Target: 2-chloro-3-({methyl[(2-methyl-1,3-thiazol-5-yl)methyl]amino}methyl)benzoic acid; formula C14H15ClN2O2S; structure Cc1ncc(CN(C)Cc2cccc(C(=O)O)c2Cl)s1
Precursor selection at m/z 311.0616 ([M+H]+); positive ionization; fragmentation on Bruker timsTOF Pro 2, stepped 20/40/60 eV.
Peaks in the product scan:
70.9957 100
105.0341 27 C7H5O+
112.0220 999 C5H6NS+
133.0289 43 C8H5O2+
153.0106 21 C8H6ClO+
169.0055 146 C8H6ClO2+
200.0476 95 C9H11ClNO2+
212.0475 36 C10H11ClNO2+
311.0620 57 C14H16ClN2O2S+
Collision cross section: 169.7
